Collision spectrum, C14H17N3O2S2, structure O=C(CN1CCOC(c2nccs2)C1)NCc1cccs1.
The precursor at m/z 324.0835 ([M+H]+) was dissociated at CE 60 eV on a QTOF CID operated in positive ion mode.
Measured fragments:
       mz Abundance
  68.9793         2
  84.0442         3
  97.0110       100
  98.0604        15
  99.0067         5
 100.0220         3
 112.0219        25
